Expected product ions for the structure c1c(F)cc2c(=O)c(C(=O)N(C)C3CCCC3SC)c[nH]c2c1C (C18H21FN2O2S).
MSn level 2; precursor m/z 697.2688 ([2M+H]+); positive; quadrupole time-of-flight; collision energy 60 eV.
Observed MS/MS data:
moz:67.0540, y:3 | moz:98.0974, y:4 | moz:115.0573, y:7 | moz:146.1012, y:100 | moz:235.0875, y:4
Ion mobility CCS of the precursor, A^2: 257.3
